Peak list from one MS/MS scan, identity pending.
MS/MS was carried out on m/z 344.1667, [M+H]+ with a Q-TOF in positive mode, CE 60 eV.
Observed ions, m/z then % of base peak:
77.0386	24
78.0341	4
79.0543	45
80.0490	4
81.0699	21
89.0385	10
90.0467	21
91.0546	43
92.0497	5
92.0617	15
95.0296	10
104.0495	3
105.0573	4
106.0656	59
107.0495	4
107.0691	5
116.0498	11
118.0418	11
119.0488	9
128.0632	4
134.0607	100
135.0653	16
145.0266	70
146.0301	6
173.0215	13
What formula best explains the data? C20H22FNO3
Note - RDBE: 10
SMILES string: O=C(NC1CCC(O)CC1)c1cccc(COc2cccc(F)c2)c1
